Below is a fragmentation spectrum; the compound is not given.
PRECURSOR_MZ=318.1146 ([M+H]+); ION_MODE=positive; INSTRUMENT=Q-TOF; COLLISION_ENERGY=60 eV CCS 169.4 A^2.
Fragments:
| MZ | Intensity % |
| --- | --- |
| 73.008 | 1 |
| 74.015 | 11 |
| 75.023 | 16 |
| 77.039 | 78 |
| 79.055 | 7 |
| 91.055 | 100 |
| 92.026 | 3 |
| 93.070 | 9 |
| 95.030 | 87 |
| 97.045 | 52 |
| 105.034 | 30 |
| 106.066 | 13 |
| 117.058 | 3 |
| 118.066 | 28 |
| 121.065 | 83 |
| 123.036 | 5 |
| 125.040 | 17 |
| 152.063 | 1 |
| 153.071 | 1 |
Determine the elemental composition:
C17H16FNO4
Structure, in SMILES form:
COC(=O)C(NC(=O)COc1ccccc1F)c1ccccc1
Identify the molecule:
methyl 2-[2-(2-fluorophenoxy)acetamido]-2-phenylacetate
